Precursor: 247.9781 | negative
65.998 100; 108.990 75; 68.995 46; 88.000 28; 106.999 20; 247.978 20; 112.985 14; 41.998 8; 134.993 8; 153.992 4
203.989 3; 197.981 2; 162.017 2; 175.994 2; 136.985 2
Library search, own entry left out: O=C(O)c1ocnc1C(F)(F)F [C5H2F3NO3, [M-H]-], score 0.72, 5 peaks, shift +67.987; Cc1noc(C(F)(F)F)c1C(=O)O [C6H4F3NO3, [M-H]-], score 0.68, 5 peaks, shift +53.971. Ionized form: [M-H]-. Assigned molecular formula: C6HF6NO3. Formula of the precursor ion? C6F6NO3-. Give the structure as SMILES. O=C(O)c1c(C(F)(F)F)noc1C(F)(F)F. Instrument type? Orbitrap ID-X. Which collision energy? NCE 45.
